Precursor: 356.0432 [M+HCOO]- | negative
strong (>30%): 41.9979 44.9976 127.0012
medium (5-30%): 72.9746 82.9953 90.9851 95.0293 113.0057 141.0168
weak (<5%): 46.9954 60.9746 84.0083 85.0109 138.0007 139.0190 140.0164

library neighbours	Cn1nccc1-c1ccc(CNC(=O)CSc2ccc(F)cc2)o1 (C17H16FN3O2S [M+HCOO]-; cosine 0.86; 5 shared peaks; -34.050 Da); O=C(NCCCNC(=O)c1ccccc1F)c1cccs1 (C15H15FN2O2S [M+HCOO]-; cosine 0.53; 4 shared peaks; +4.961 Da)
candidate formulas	C14H14FNO2S2 (0.0 ppm), C6H16ClF2N5OS2 (-0.9 ppm), C11H15F2NO3S2 (-3.7 ppm), C7H11F2N7OS2 (+5.0 ppm); 37 CHNOPSFCl formulas within 5 ppm
formula	C14H14FNO2S2
fragments	41.9979 CNO-
rdbe	8
smiles	C(O)(CNC(=O)CSc1ccc(F)cc1)c1ccsc1
instrument	Orbitrap ID-X
collision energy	60% (normalized)
